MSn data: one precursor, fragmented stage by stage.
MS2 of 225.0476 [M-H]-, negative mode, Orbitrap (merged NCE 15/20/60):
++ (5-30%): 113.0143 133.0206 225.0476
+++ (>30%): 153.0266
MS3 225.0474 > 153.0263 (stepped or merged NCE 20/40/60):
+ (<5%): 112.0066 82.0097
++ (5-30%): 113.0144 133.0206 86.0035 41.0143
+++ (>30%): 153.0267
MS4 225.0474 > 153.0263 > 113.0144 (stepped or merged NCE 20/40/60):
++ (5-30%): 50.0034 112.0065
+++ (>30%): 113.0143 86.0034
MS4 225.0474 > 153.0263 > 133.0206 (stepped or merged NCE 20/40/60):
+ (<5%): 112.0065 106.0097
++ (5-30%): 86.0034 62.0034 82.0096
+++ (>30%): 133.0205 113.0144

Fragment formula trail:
C10H7F2N2O2- -(C3H4O2)-> C7H3F2N2- -(F2H2)-> C7HN2-
C10H7F2N2O2- -(C3H4O2)-> C7H3F2N2- -(FH)-> C7H2FN2-
{"formula": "C10H8F2N2O2", "smiles": "O=C(O)CCn1cnc2cc(F)c(F)cc21"}
